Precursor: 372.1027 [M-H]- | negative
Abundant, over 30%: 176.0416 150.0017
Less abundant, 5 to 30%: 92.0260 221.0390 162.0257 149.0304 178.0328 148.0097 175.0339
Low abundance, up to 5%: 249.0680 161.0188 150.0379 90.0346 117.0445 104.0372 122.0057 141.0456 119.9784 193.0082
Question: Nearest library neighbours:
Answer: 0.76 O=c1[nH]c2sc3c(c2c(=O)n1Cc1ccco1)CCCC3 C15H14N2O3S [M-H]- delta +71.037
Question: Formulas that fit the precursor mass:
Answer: C18H19N3O4S (+0.9 ppm), C17H17FN5O2P (-1.1 ppm), C22H11N7 (+6.4 ppm), C14H21ClN5O3P (+7.8 ppm), C13H17ClFN7O3 (+9.2 ppm); 112 CHNOPSFCl formulas within 10 ppm
Question: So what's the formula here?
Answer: C18H19N3O4S
Question: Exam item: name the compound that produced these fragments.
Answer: N-ethyl-2-(2-nitrobenzamido)-4,5,6,7-tetrahydro-1-benzothiophene-3-carboxamide
Question: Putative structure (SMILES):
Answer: CCNC(=O)c1c(NC(=O)c2ccccc2[N+](=O)[O-])sc2c1CCCC2
Question: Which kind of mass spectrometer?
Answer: Bruker timsTOF Pro 2
Question: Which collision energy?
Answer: 60 eV
Question: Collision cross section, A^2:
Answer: 188.6
